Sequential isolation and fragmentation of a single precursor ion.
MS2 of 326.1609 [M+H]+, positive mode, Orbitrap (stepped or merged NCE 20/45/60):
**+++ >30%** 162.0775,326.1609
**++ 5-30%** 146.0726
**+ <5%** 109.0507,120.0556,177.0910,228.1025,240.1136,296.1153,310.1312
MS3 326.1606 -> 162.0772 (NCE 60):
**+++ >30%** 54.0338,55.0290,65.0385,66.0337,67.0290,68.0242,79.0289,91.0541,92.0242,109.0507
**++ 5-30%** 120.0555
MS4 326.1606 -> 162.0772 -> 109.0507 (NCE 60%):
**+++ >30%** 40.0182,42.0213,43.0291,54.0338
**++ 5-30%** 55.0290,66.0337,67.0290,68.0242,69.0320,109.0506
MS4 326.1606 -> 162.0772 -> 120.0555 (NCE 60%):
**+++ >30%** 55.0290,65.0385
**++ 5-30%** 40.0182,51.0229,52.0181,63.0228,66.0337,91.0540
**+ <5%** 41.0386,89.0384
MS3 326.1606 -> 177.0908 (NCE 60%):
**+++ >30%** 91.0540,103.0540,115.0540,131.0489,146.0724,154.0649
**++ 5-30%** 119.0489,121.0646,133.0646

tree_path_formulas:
C17H20N5O2+ -(C10H12O2)-> C7H8N5+ -(C3H3N)-> C4H5N4+
C17H20N5O2+ -(C10H12O2)-> C7H8N5+ -(CH2N2)-> C6H6N3+
C17H20N5O2+ -(C6H7N5)-> C11H13O2+
{"formula": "C17H19N5O2", "smiles": "COc1cc2c(cc1OC)CN(c1cc(C)nc3ncnn13)CC2"}
